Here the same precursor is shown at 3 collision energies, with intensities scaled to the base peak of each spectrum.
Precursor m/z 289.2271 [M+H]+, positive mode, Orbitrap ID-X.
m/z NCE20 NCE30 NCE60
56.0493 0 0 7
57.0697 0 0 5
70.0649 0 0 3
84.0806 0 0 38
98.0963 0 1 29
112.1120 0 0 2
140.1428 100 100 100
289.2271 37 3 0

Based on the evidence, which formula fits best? C18H28N2O
Annotation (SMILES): CCCCN1CCCCC1C(=O)Nc1c(C)cccc1C
Compound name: Levobupivacaine
